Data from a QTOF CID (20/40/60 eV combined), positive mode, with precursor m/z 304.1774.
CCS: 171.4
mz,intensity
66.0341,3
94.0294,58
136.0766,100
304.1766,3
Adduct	[M+H]+
Formula	C15H21N5O2
Fragments	136.0766 C8H10NO+, 94.0294 C5H4NO+
Smiles	C1(O)(Cn2ccnn2)CCN(C(=O)c2cccn2C(C)C)C1
